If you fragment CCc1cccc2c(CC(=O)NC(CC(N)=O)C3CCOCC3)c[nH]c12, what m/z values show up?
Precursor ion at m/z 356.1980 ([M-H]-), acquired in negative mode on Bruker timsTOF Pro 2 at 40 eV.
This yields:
158.097;100 (C11H12N-)
297.161;98 (C18H21N2O2-)
201.104;97 (C12H13N2O-)
156.082;26 (C11H10N-)
267.150;9 (C17H19N2O-)
185.085;9 (C12H11NO-)
356.198;7 (C20H26N3O3-)
184.075;5 (C12H10NO-)
269.164;4 (C17H21N2O-)
154.088;4 (C8H12NO2-)
110.061;2 (C6H8NO-)
